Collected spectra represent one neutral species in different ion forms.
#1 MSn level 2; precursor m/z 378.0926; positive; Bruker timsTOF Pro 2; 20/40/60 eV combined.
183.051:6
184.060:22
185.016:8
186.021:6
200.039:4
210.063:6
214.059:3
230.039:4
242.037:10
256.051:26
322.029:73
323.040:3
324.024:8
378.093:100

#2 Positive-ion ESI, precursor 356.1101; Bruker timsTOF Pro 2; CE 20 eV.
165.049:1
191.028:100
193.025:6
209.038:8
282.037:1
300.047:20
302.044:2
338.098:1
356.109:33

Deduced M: 355.1034 from 378.0926 as [M+Na]+; 355.1028 from 356.1101 as [M+H]+.
Best-fit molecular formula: C15H21N3O3S2. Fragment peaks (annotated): from the [M+H]+ precursor, 300.047 C11H14N3O3S2+, 191.028 C9H7N2OS+. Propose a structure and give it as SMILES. CSc1nc(C(=O)NCCS(=O)(=O)C(C)(C)C)c2ccccn12.
